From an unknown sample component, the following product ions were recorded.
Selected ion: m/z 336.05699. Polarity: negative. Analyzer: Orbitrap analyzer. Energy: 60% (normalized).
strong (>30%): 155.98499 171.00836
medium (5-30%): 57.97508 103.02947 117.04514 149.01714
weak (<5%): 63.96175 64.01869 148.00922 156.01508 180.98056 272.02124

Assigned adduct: [M-H]-. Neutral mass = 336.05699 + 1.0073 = 337.0643 Da.
Against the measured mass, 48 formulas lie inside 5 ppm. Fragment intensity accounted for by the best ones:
C14H16N3O3PS -2.2 ppm, 99%
C15H16ClN3O2S -2.7 ppm, 99%
C10H13F2N5O4S -4.0 ppm, 99%
Equally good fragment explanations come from C15H16ClN3O2S and C14H16N3O3PS. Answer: C15H16ClN3O2S, with -2.7 ppm error and RDBE 9.
Annotated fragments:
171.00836 C7H6ClNO2-, loss of C8H9N2S
149.01714 C7H5N2S-, loss of C8H10ClNO2
57.97508 CNS-, loss of C14H15ClN2O2
Pieces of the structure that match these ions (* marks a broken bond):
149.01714 *C(=S)NCc1cccnc1
It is 1-(4-chloro-2,5-dimethoxyphenyl)-3-(pyridin-3-ylmethyl)thiourea, C15H16ClN3O2S; SMILES string COc1cc(NC(=S)NCc2cccnc2)c(OC)cc1Cl.
